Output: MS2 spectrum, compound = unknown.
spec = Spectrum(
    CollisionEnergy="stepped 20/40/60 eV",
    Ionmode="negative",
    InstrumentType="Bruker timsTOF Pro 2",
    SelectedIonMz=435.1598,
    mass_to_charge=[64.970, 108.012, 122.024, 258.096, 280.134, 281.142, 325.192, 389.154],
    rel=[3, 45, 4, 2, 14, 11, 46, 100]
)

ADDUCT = [M+HCOO]-
NEUTRAL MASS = 390.1613
FRAGMENTS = 389.154 C20H25N2O4S-, 280.134 C18H18NO2-, 122.024 C6H4NO2-, 108.012 C2H6NO2S-, 64.970 HO2S-
FORMULA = C20H26N2O4S
SMILES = Cc1cccc(C2(NC(=O)c3cc(S(=O)(=O)N(C)C)oc3C)CCCC2)c1
NAME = 5-(dimethylsulfamoyl)-2-methyl-N-[1-(3-methylphenyl)cyclopentyl]furan-3-carboxamide
